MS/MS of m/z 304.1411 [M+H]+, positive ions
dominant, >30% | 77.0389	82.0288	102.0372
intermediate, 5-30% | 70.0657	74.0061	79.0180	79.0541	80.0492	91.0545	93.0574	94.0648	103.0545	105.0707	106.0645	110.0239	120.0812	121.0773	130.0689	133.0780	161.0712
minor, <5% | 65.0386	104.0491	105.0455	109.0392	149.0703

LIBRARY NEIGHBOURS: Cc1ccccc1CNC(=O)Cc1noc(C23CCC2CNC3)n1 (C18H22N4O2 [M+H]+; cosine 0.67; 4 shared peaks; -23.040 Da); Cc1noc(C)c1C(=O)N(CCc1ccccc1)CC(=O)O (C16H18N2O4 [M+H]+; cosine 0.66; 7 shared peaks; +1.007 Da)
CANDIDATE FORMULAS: C14H17N5O3 (+2.3 ppm), C8H19F2N5O5 (-5.3 ppm), C9H23FN3O5P (-7.0 ppm); 29 CHNOPSFCl formulas within 10 ppm
FORMULA: C14H17N5O3
SMILES: O=C(c1cc(C)no1)N1CCCC(c2cc(C(N)=O)[nH]n2)C1
NAME: 3-[1-(3-methyl-1,2-oxazole-5-carbonyl)piperidin-3-yl]-1H-pyrazole-5-carboxamide
INSTRUMENT: Bruker timsTOF Pro 2
COLLISION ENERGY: 60 eV
CCS: 172.2
